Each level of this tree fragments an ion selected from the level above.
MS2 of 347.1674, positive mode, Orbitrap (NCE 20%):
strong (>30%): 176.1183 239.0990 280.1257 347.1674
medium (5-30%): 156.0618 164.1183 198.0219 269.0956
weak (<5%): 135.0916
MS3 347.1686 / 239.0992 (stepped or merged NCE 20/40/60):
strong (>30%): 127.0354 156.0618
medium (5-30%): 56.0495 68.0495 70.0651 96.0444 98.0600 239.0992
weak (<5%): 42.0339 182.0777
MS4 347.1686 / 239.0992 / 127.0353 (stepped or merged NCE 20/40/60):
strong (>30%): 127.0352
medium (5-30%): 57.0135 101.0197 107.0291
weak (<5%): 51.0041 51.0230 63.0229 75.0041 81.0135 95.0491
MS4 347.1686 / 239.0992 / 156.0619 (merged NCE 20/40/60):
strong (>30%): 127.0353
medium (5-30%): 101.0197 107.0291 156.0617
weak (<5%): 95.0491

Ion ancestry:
C18H21F2N4O+, minus C6H8N2 gives C12H13F2N2O+, minus C5H8N2O gives C7H5F2+
C18H21F2N4O+, minus C6H8N2 gives C12H13F2N2O+, minus C4H5NO gives C8H8F2N+
Identify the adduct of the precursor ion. [M+H]+
Which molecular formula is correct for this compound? C18H20F2N4O
Candidate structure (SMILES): O=C(CN1CCn2nc(C3CC3)cc2C1)NCc1cc(F)cc(F)c1
